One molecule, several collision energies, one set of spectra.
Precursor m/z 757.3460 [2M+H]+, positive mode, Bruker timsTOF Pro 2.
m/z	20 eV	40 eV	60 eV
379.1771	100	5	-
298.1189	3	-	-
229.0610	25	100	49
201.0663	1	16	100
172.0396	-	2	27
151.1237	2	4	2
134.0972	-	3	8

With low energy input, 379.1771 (C21H23N4O3+) is the prominent product ion; with high energy input, 201.0663 (C11H9N2O2+) is.
Q: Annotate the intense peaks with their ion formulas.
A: 379.1771 C21H23N4O3+; 229.0610 C12H9N2O3+; 201.0663 C11H9N2O2+; 172.0396 C10H6NO2+
Q: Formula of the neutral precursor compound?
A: C21H22N4O3
Q: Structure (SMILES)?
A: Cn1cccc1C1CCCN1C(=O)CNC(=O)c1cnc2ccccc2c1O
Q: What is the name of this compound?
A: 4-hydroxy-N-{2-[2-(1-methyl-1H-pyrrol-2-yl)pyrrolidin-1-yl]-2-oxoethyl}quinoline-3-carboxamide
